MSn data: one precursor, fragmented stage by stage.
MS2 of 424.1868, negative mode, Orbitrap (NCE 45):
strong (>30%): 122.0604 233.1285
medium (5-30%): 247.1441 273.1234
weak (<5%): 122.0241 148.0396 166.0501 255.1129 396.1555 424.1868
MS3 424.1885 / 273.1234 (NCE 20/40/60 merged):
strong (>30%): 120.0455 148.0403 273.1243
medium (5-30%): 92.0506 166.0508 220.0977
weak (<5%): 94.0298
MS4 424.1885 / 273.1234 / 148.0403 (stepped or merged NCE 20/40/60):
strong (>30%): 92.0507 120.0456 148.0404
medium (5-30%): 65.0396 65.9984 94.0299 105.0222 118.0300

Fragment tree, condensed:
C23H26N3O5-, minus C8H9NO2 gives C15H17N2O3-, minus C7H11NO gives C8H6NO2-
- Determine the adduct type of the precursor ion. [M-H]-
- Formula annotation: C23H27N3O5
- Please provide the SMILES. O=C(Cn1c2c(c(=O)n(C3CCCCC3)c1=O)CCC2)Nc1ccc2c(c1)OCCO2
